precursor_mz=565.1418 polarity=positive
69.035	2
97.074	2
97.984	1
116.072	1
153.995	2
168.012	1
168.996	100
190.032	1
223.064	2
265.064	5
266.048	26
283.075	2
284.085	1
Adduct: [2M+H]+
Formula: C12H14N2O4S
Fragments: 266.048 C12H12NO4S+; 265.064 C12H13N2O3S+; 168.996 C7H5O3S+
Groups: ester, amide, lactam, methoxy, thiophene
Smiles: COC(=O)c1ccc(C(=O)NC2CCC(=O)NC2)s1
Instrument: Bruker timsTOF Pro 2
Collision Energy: 60 eV
Ccs: 212.4
